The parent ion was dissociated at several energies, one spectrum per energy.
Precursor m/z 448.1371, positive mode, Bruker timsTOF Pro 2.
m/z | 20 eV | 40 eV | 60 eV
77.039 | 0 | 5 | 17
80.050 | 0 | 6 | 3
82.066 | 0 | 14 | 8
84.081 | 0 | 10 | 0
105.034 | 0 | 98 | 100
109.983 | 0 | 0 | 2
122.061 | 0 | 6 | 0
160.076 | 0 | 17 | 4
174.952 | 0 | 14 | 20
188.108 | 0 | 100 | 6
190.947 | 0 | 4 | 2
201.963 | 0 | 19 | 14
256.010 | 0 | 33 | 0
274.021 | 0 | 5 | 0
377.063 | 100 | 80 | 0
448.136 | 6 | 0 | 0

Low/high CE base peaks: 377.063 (C17H17N2O4S2+) / 105.034 (C7H5O+).
ADDUCT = [M+H]+
FRAGMENTS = 377.063 C17H17N2O4S2+, 256.010 C10H10NO3S2+, 201.963 C6H4NO3S2+, 188.108 C12H14NO+, 174.952 C5H3O3S2+, 160.076 C10H10NO+, 105.034 C7H5O+, 82.066 C5H8N+
FORMULA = C21H25N3O4S2
SMILES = O=C(c1sccc1S(=O)(=O)N1CCCC1)N1CCC(NC(=O)c2ccccc2)CC1
